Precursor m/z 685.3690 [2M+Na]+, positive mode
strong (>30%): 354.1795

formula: C18H25N3O3
instrument: Bruker timsTOF Pro 2
collision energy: 60 eV
ccs: 255.0
